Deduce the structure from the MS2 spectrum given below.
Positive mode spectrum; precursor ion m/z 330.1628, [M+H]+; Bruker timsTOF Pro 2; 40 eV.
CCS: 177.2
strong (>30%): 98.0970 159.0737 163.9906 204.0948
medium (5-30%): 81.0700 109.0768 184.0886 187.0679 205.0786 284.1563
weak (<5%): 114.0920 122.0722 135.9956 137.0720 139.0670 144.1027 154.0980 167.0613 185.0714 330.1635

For [M+H]+ the neutral molecule weighs 330.1628 - 1.0073 = 329.1555.
Candidates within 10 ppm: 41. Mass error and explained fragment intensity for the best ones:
C16H25FNO3P -0.3 ppm, 100%
C15H21F2N3O3 +1.3 ppm, 100%
C13H23F4N3S +2.0 ppm, 89%
Fragment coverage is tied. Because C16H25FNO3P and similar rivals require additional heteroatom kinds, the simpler C15H21F2N3O3 is chosen (+1.3 ppm; RDBE 6).
The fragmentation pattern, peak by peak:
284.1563 C14H20F2N3O+, loss of formic acid (or H2O + CO) (CH2O2)
204.0948 C8H12F2N3O+, loss of C7H10O2
187.0679 C8H9F2N2O+, loss of C7H13NO2
184.0886 C8H11FN3O+, loss of C7H11FO2
159.0737 C7H9F2N2+, loss of C8H13NO3
98.0970 C6H12N+, loss of C9H10F2N2O3
81.0700 C6H9+, loss of C9H13F2N3O3
Candidate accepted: Cc1nn(C(F)F)c(C)c1CC(=O)NC1(C(=O)O)CCCCC1, C15H21F2N3O3.
